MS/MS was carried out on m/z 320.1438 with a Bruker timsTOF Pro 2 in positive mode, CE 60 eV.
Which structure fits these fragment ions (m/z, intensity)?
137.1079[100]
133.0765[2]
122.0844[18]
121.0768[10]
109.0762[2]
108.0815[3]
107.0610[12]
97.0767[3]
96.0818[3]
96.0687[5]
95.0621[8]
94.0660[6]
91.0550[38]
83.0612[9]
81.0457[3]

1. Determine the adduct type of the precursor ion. [M+H]+
2. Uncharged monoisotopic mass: 319.1354
3. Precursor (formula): C16H22N3O2S+
4. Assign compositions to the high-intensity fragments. 137.1079 C8H13N2+, 122.0844 C7H10N2+, 121.0768 C7H9N2+, 107.0610 C6H7N2+, 96.0687 C5H8N2+, 91.0550 C7H7+, 83.0612 C4H7N2+
5. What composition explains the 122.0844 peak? C7H10N2+
6. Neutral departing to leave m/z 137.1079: C8H9NO2S
7. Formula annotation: C16H21N3O2S
8. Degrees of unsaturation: 8
9. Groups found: sulfonamide, benzene ring, imidazole
10. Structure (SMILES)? Cc1cccc(S(=O)(=O)N2CC(C)(C)C2c2nccn2C)c1
